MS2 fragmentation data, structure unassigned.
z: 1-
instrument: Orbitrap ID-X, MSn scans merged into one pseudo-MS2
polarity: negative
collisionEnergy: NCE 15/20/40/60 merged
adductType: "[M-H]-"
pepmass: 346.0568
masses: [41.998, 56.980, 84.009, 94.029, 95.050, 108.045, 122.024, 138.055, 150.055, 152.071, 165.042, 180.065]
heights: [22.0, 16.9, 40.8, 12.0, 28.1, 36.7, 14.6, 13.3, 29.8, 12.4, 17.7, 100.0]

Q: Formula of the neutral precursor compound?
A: C17H17NO3S2
Q: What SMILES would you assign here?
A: Cc1cc(C(=O)NCC(O)c2ccc(-c3cccs3)s2)c(C)o1
